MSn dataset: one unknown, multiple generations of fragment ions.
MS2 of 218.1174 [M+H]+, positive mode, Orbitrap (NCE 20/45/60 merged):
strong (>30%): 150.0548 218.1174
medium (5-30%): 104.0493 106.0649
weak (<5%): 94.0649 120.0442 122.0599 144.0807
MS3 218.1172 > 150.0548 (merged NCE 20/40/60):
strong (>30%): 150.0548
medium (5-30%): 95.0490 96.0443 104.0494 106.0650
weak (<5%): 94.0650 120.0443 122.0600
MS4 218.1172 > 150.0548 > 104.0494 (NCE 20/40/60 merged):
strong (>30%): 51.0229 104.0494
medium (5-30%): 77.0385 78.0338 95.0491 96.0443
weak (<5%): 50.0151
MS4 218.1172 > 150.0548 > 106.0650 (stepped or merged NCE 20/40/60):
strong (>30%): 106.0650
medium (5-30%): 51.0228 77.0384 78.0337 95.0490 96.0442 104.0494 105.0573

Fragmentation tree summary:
C13H16NO2+ -(C5H8)-> C8H8NO2+ -(CH2O2)-> C7H6N+
C13H16NO2+ -(C5H8)-> C8H8NO2+ -(CO2)-> C7H8N+
Molecular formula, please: C13H15NO2
Annotated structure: C1CCC12CC(C(=O)O)(c1cccnc1)C2
